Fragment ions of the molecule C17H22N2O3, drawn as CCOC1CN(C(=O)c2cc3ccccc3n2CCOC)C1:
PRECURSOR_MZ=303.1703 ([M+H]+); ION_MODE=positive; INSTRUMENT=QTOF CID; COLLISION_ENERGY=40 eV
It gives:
- large (30-100%): 170.0610 [C11H8NO+]	199.0875 [C12H11N2O+]
- medium (5-30%): 115.0549 [C9H7+]	128.1074	130.0659 [C9H8N+]	142.0658 [C10H8N+]	143.0724	144.0448 [C9H6NO+]	144.0813 [C10H10N+]	174.0920 [C11H12NO+]	202.0873 [C12H12NO2+]	271.1445 [C16H19N2O2+]
